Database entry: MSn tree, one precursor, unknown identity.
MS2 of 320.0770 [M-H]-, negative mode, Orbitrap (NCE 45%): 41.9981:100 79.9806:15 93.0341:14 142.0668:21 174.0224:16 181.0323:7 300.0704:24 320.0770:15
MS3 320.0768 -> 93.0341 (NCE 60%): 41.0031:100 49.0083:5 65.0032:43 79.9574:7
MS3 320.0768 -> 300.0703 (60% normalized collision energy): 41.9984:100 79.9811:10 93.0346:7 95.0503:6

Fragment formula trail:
C13H16F2NO4S- -(C7H11F2NO3S)-> C6H5O-
C13H16F2NO4S- -(FH)-> C13H15FNO4S-
Q: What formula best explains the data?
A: C13H17F2NO4S
Q: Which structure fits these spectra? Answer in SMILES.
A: Cc1cc(S(=O)(=O)NC(=O)C2CCCC(F)(F)C2)c(C)o1
